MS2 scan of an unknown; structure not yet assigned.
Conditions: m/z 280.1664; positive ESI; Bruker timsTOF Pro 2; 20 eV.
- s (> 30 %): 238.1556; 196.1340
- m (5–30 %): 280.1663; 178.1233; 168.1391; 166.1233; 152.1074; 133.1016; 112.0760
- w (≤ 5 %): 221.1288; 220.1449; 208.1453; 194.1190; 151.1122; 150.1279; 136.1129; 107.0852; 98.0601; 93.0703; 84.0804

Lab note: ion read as [M+H]+, so M = 280.1664 - 1.0073 = 279.1591 Da.
Within 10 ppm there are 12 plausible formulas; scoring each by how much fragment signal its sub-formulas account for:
C11H22FN3O4 -1.1 ppm, 11%
C14H21N3O3 +3.0 ppm, 97%
C9H22ClN7O +6.0 ppm, 56%
C8H22N7O2P +6.7 ppm, 91%
C9H19F2N7O -10.0 ppm, 22%
Best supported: C14H21N3O3, mass error +3.0 ppm, RDBE 6.
My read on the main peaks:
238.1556 C12H20N3O2+, loss of C2H2O
220.1449 C12H18N3O+, loss of C2H4O2
196.1340 C11H18NO2+, loss of C3H4N2O
178.1233 C11H16NO+, loss of C3H6N2O2
168.1391 C10H18NO+, loss of C4H4N2O2
166.1233 C10H16NO+, loss of C4H6N2O2
152.1074 C9H14NO+, loss of C5H8N2O2
133.1016 C10H13+, loss of C4H9N3O3
112.0760 C6H10NO+, loss of C8H12N2O2
Confirmed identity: 1-(5-methyl-1,2,4-oxadiazole-3-carbonyl)-3-(oxan-4-yl)piperidine, C14H21N3O3, Cc1nc(C(=O)N2CCCC(C3CCOCC3)C2)no1
